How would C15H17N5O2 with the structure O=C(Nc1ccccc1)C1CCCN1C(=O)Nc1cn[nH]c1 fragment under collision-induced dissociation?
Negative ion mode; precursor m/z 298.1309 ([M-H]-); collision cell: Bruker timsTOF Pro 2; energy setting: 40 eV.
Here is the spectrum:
92.051 735 C6H6N-
108.021 193 C4H2N3O-
108.024 74
109.017 59
161.071 41 C9H9N2O-
177.041 38 C7H5N4O2-
189.102 999 C11H13N2O-
205.074 43 C9H9N4O2-
Ion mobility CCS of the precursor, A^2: 171.7
